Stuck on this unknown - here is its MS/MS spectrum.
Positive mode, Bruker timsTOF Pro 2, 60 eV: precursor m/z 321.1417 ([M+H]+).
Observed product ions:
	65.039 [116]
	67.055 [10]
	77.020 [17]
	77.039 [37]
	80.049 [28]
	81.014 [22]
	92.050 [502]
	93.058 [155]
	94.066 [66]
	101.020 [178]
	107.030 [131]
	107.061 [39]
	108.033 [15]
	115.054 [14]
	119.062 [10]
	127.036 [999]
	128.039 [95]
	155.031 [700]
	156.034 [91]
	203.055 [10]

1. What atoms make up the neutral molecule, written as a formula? C17H18F2N2O2
2. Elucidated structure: COCCN(Cc1cccnc1)C(=O)c1cc(F)c(C)cc1F
